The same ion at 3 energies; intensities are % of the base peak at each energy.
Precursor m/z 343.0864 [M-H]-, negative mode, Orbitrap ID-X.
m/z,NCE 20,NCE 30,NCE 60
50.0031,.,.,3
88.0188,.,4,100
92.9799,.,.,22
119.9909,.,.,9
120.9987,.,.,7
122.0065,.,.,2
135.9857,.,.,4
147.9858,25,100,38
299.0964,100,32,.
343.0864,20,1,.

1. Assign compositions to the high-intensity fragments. 299.0964 C15H15N4OS-, 147.9858 C7H2NOS-
2. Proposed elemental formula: C16H16N4O3S
3. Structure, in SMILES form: Cn1nccc1CN(C(=O)c1cc2scc(C(=O)O)c2[nH]1)C1CC1
